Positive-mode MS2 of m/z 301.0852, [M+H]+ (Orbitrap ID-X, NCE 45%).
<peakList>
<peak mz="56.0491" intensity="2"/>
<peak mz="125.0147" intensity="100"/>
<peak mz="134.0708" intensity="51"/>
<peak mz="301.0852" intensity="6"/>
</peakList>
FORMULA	C15H13ClN4O
FRAGMENTS	134.0708 C7H8N3+, 125.0147 C7H6Cl+
DIAGNOSTIC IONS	125.0147 = chlorobenzyl
SMILES	Cc1cn2nc(C(=O)NCc3ccccc3Cl)ccc2n1
